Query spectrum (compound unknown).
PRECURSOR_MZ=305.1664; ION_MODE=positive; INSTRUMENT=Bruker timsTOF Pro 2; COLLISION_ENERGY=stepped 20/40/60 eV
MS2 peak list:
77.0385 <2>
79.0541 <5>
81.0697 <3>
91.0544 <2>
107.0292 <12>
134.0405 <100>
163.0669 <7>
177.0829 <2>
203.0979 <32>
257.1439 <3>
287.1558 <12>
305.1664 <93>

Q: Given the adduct [M+H]+, what is the neutral mass? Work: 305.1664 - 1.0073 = 304.1591 Da.
With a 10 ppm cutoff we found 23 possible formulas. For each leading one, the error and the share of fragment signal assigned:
C17H21FN2O2 +1.4 ppm, 98%
C10H18F2N8O +6.4 ppm, 31%
C12H24N4O3S +7.3 ppm, 87%
Formula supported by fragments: C17H21FN2O2, +1.4 ppm, RDBE 8.
Assign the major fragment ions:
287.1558 C17H20FN2O+, loss of water (H2O)
257.1439 C16H18FN2+, loss of CH4O2
203.0979 C12H12FN2+, loss of C5H10O2
163.0669 C9H8FN2+, loss of C8H14O2
134.0405 C8H5FN+, loss of C9H17NO2
107.0292 C7H4F+, loss of C10H18N2O2
79.0541 C6H7+, loss of C11H15FN2O2
Proposed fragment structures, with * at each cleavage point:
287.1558 *C1CCOCC1C1CCCN1Cc1cc(C#N)ccc1F
203.0979 *C1CCCN1Cc1cc(C#N)ccc1F
163.0669 *CN(*)Cc1cc(C#N)ccc1F
134.0405 *Cc1cc(C#N)ccc1F
Compound: 4-fluoro-3-{[2-(4-hydroxyoxan-3-yl)pyrrolidin-1-yl]methyl}benzonitrile. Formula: C17H21FN2O2. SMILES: N#Cc1ccc(F)c(CN2CCCC2C2COCCC2O)c1.
